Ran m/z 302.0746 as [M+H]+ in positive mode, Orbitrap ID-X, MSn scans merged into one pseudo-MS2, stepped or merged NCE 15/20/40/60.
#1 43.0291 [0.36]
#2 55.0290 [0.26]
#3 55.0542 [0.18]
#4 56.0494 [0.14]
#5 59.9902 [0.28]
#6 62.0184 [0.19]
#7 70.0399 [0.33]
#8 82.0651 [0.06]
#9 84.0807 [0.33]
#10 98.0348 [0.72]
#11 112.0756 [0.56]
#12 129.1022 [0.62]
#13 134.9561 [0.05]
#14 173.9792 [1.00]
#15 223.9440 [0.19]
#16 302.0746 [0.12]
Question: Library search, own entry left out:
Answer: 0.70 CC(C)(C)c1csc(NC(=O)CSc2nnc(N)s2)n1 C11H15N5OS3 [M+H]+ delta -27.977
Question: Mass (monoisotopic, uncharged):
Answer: 301.0667
Question: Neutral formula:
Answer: C10H15N5O2S2
Question: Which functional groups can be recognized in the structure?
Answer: amide, thioether, piperidine
Question: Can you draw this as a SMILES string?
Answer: NC(=O)C1CCN(C(=O)CSc2nnc(N)s2)CC1
